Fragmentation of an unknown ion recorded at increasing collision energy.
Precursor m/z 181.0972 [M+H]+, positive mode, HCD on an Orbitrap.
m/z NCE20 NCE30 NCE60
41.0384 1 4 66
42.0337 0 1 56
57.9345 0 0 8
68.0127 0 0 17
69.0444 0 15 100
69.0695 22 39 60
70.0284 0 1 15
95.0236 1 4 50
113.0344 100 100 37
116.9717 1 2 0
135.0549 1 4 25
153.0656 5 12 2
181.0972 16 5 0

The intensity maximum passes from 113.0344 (C4H5N2O2+) at low energy to 69.0444 (C3H5N2+) at high energy.
1. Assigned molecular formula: C9H12N2O2
2. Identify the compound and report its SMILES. c1nn(C2CCCC2)cc1C(=O)O
